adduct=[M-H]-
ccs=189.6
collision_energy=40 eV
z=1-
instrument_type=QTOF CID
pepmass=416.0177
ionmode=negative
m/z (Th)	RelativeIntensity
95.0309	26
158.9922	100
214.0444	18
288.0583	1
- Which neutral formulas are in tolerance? C18H12FN3O4S2 (-0.8 ppm), C10H17Cl2F4N5S2 (+2.7 ppm), C13H9F6N3O4S (+7.6 ppm), C19H8F4N3O2P (-9.7 ppm); 255 CHNOPSFCl formulas within 10 ppm
- Neutral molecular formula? C18H12FN3O4S2
- Deduce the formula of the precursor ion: C18H11FN3O4S2-
- Determine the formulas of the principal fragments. 214.0444 C11H8N3S-; 158.9922 C6H4FO2S-; 95.0309 C6H4F-
- Assign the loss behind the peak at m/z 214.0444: C7H3FO4S
- In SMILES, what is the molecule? O=C(O)c1cc(S(=O)(=O)Nc2ccc(-c3cn4ccsc4n3)cc2)ccc1F
- What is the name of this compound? 2-fluoro-5-[(4-{imidazo[2,1-b][1,3]thiazol-6-yl}phenyl)sulfamoyl]benzoic acid
